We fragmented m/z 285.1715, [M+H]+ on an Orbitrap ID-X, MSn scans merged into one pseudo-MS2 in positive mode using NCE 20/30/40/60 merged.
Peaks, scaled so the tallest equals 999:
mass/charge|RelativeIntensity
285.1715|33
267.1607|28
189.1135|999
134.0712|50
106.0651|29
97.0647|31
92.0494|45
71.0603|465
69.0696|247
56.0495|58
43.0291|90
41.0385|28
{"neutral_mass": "284.1637", "formula": "C16H20N4O", "fragments": "189.1135 C10H13N4+, 97.0647 C6H9O+, 92.0494 C6H6N+, 69.0696 C5H9+, 56.0495 C3H6N+", "smiles": "CCc1nc(-c2ccccc2NC(=O)C2CCCC2)n[nH]1"}
